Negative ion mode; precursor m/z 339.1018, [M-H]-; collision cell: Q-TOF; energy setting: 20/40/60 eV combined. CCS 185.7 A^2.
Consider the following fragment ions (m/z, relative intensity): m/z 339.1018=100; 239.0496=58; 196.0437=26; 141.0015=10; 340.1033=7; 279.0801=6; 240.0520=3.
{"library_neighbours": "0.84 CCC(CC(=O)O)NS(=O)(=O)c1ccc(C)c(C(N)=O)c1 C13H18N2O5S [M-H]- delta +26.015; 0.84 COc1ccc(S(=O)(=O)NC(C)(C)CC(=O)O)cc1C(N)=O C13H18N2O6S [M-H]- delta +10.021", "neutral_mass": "340.1093", "candidate_formulas": "C15H20N2O5S (-0.6 ppm), C8H18ClFN10S (-5.4 ppm), C15H20F4O2S (-8.6 ppm), C17H18F2O5 (-9.3 ppm), C13H14F6N4 (-9.4 ppm); 87 CHNOPSFCl formulas within 10 ppm", "formula": "C15H20N2O5S", "fragments": "239.0496 C10H11N2O3S-; 196.0437 C9H10NO2S-; 141.0015 C6H5O2S-", "smiles": "CC(C)(CC(=O)O)NC(=O)c1ccc(S(=O)(=O)NC2CC2)cc1"}
